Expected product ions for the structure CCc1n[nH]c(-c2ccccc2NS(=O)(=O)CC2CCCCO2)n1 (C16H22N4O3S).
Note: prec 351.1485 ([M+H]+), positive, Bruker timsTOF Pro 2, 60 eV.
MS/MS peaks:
69.0448 2
70.0526 5
71.0605 6
77.0386 4
78.0461 4
79.0542 2
81.0699 2
104.0499 77
118.0586 13
119.0606 9
131.0612 22
133.0639 13
144.0682 2
145.0766 21
159.0914 3
173.0829 4
187.0984 59
188.1060 100
CCS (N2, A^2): 180.5
